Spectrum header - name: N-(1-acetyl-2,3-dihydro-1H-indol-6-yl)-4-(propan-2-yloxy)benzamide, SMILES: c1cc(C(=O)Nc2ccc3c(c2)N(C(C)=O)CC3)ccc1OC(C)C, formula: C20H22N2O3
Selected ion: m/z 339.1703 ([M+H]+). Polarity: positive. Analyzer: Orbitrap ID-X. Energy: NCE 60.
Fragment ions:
111.0438, 2
121.0282, 100
133.0758, 2
135.0915, 24
136.0755, 4
161.0708, 3
177.1022, 10
